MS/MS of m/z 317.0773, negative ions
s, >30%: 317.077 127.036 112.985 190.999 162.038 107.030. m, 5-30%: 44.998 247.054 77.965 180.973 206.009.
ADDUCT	[M-H]-
CANDIDATE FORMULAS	C9H15FN8S2 (+0.2 ppm), C13H16F2N2O3S (-1.2 ppm), C13H19ClF4S (+4.3 ppm); 35 CHNOPSFCl formulas within 5 ppm
FORMULA	C13H16F2N2O3S
FRAGMENTS	190.999 C7H5F2O2S-; 127.036 C7H5F2-; 107.030 C7H4F-
SMILES	Cc1cc(F)c(S(=O)(=O)NC2CCCCNC2=O)cc1F
INSTRUMENT	Orbitrap ID-X
COLLISION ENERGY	merged NCE 20/30/60
